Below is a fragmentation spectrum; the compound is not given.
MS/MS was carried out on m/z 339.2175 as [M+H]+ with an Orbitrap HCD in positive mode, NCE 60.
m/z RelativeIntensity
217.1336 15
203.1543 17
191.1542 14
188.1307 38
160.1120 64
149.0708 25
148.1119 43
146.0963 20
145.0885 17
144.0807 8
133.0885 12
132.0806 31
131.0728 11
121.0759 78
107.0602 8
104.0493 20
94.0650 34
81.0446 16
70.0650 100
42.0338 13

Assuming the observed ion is [M+H]+, M is 339.2175 - 1.0073 = 338.2102 Da.
12 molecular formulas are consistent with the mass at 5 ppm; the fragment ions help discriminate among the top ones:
C10H24F2N10O -0.1 ppm, 60%
C20H26N4O -1.3 ppm, 100%
C13H23FN10 +3.3 ppm, 93%
C17H27FN4O2 -4.7 ppm, 100%
Fragment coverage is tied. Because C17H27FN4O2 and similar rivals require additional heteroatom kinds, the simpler C20H26N4O is chosen (-1.3 ppm; RDBE 10).
How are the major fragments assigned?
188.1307 C12H16N2+, loss of C8H11N2O
160.1120 C11H14N+, loss of C9H13N3O
148.1119 C10H14N+, loss of C10H13N3O
132.0806 C9H10N+, loss of C11H17N3O
121.0759 C7H9N2+, loss of C13H18N2O
94.0650 C6H8N+, loss of C14H19N3O
70.0650 C4H8N+, loss of C16H19N3O
Structural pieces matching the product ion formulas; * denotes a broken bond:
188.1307 *N1CCN(c2cccc(C)c2C)CC1
121.0759 *C1CCc2cncn2C1
The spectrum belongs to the C20H26N4O compound Cc1cccc(N2CCN(C(=O)C3CCc4cncn4C3)CC2)c1C.
